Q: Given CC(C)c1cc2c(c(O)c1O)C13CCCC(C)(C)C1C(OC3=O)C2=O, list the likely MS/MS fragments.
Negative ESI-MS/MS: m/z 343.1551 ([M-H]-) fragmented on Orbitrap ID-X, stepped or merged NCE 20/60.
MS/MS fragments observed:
343.152(1.00) [C20H23O5-] / 299.164(0.27) [C19H23O3-] / 243.102(0.25) [C15H15O3-] / 216.078(0.13) [C13H12O3-] / 256.109(0.07) [C16H16O3-] / 242.094(0.05) [C15H14O3-] / 228.078(0.05) [C14H12O3-] / 283.132(0.05) [C18H19O3-]
